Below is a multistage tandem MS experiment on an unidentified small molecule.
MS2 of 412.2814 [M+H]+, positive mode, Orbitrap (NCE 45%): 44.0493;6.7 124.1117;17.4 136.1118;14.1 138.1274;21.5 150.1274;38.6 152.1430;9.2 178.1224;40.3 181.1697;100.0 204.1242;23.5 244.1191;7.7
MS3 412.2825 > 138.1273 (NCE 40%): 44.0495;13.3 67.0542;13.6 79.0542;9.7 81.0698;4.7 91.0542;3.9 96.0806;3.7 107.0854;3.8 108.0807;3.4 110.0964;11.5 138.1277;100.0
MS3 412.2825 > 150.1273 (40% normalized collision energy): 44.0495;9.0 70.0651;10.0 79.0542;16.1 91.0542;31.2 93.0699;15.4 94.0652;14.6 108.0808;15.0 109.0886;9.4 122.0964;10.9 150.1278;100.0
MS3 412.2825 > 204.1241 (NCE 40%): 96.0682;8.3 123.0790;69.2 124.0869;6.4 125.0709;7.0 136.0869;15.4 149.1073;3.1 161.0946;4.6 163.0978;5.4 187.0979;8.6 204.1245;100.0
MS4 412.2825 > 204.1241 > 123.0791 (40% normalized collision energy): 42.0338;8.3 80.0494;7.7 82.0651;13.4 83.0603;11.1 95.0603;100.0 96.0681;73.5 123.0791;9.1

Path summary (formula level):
C22H34N7O+ -(C13H18N6O)-> C9H16N+
C22H34N7O+ -(C12H18N6O)-> C10H16N+
C22H34N7O+ -(C12H20N2O)-> C10H14N5+
{"formula": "C22H33N7O", "smiles": "Cc1cc(C)nc(-n2nc(C)cc2NC(=O)CN2CCCC3(CCN(C)CC3)C2)n1"}
